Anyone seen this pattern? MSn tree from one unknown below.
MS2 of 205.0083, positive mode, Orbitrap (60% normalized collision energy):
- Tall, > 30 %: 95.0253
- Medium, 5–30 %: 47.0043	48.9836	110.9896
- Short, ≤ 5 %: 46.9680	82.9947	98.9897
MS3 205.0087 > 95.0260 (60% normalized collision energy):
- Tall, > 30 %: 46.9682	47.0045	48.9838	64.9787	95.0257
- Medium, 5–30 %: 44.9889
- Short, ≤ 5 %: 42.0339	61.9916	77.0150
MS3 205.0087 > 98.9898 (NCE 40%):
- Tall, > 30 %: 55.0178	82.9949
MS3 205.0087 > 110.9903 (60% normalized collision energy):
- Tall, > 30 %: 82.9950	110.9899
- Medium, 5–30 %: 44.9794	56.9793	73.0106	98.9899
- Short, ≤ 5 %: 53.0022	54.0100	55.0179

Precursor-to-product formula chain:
C7H10O3PS+ -(C3H7O2P)-> C4H3OS+
C7H10O3PS+ -(C2H7O2P)-> C5H3OS+
1. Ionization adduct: [M+H]+
2. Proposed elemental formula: C7H9O3PS
3. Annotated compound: 5-(Dimethylphosphoryl)thiophene-2-carboxylic acid
4. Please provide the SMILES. CP(C)(=O)c1ccc(C(=O)O)s1
